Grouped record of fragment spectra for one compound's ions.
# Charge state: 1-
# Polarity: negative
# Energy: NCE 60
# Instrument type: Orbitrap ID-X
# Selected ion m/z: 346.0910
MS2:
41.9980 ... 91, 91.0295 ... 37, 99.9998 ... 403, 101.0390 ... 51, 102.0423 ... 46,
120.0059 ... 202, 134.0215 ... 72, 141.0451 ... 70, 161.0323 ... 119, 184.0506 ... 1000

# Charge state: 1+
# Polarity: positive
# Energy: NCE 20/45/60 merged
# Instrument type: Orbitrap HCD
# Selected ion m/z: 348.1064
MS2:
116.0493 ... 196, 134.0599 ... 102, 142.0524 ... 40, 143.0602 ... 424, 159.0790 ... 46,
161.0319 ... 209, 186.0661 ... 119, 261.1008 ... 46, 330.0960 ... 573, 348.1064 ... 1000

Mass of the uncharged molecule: 347.0983 from 346.0910 as [M-H]-, 347.0991 from 348.1064 as [M+H]+.
1. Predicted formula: C16H12F3N5O
2. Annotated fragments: from the [M-H]- precursor, 184.0506 C10H6N3O-, 161.0323 C6H4F3N2-, 141.0451 C9H5N2-, 91.0295 C5H3N2-, 41.9980 CNO-
3. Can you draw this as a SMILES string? c1c(NC(=O)c2cc(C(F)(F)F)nc(C)n2)cccc1-c1ccn[nH]1
